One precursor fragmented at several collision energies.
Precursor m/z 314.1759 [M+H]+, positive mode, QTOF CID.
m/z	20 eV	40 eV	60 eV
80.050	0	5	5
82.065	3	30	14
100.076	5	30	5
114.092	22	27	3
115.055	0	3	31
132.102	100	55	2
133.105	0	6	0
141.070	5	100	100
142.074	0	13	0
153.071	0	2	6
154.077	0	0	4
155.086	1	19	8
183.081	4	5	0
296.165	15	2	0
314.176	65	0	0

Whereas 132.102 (C6H14NO2+) is the most intense fragment under gentle conditions, 141.070 (C11H9+) prevails under harsh ones.
Question: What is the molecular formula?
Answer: C19H23NO3
Question: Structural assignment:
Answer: COC1CC(CO)N(C(=O)CCc2ccc3ccccc3c2)C1
